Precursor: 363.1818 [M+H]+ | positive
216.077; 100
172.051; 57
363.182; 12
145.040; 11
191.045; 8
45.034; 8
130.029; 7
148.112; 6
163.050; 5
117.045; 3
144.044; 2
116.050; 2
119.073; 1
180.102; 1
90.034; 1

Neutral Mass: 362.1743
Candidate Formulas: C21H22N4O2 (+0.7 ppm), C17H31Cl2F3 (-2.7 ppm), C14H19FN10O (+4.9 ppm), C18H28F2O3S (+5.0 ppm); 35 CHNOPSFCl formulas within 5 ppm
Formula: C21H22N4O2
Smiles: CCc1ccc(C2CNCCN2C(=O)c2n[nH]c(=O)c3ccccc23)cc1
Instrument: Orbitrap ID-X
Collision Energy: stepped or merged NCE 20/30/60
